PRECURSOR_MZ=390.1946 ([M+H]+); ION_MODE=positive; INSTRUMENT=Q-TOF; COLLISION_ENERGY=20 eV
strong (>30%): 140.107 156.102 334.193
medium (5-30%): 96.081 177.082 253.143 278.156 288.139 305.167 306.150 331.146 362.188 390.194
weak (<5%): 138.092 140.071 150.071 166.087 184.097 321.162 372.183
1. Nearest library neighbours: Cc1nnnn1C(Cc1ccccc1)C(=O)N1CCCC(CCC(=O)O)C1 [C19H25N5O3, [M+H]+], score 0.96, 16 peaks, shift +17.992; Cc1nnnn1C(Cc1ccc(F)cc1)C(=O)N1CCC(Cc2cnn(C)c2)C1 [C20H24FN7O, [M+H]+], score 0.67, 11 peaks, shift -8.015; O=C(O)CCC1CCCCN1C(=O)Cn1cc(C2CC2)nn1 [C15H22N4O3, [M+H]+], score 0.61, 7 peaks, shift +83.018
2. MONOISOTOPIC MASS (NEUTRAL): 389.1863
3. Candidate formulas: C19H24FN5O3 (+2.6 ppm), C14H25ClFN9O (+4.8 ppm), C11H32ClN9S2 (-9.6 ppm); 78 CHNOPSFCl formulas within 10 ppm
4. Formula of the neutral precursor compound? C19H24FN5O3
5. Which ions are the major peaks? 372.183 C19H23FN5O2+; 306.150 C17H21FNO3+; 288.139 C17H19FNO2+; 278.156 C16H21FNO2+; 166.087 C9H12NO2+; 156.102 C8H14NO2+; 140.107 C8H14NO+; 96.081 C6H10N+
6. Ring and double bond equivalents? 10
7. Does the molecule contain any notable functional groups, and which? carboxylic acid; amide; benzene ring; piperidine; aryl fluoride
8. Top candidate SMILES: Cc1nnnn1C(Cc1ccc(F)cc1)C(=O)N1CCCC(CCC(=O)O)C1
